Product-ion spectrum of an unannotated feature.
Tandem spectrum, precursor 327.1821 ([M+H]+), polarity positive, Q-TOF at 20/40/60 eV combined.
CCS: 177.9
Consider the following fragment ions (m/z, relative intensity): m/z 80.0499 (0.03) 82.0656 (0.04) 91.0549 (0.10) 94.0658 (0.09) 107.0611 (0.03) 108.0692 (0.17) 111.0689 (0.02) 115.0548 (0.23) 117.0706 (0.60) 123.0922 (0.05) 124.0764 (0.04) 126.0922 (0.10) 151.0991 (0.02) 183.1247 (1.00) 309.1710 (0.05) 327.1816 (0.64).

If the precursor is [M+H]+, then M = 327.1821 - 1.0073 = 326.1748 Da.
Neutral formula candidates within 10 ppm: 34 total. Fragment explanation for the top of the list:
C18H22N4O2 +1.7 ppm, 100%
C15H23FN4O3 -1.8 ppm, 98%
C11H19FN10O +6.4 ppm, 100%
Coverage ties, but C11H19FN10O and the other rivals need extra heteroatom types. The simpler C18H22N4O2 is right (+1.7 ppm; RDBE 10).
Peak-by-peak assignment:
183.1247 C8H15N4O+, loss of C10H8O
126.0922 C7H12NO+, loss of C11H11N3O
117.0706 C9H9+, loss of C9H14N4O2
115.0548 C9H7+, loss of C9H16N4O2
108.0692 C6H8N2+, loss of C12H15N2O2
For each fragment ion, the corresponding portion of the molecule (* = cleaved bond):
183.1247 *N1CC(OC)C(c2cn(C)nn2)C1
117.0706 *C1Cc2ccccc2C1
115.0548 *C1Cc2ccccc2C1
With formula C18H22N4O2, the structure that explains the spectrum is c1cccc2c1CC(C(=O)N1CC(OC)C(c3cn(C)nn3)C1)C2.
